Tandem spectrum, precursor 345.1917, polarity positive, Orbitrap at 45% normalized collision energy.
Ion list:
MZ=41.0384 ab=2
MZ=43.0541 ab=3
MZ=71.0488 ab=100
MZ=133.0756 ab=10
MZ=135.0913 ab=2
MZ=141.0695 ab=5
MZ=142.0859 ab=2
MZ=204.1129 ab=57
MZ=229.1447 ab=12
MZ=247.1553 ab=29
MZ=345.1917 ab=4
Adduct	[M+H]+
Formula	C18H24N4O3
Smiles	C1CN(C(=O)c2cc(C)nc(C3CC3)n2)CCN1C(=O)C1CCCO1
